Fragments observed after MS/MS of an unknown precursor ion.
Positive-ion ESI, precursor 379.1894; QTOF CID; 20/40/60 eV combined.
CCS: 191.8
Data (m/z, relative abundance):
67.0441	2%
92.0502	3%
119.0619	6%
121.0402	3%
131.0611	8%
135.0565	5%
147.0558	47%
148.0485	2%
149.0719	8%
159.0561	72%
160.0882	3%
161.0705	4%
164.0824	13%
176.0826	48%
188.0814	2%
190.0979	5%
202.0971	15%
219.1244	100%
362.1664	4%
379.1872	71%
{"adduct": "[M+H]+", "formula": "C20H22N6O2", "groups": "amide, tertiary amine, benzene ring, pyridine, piperazine, pyrimidine", "smiles": "Cn1c(CN2CCN(c3ncccc3C(N)=O)CC2)nc2ccccc2c1=O"}
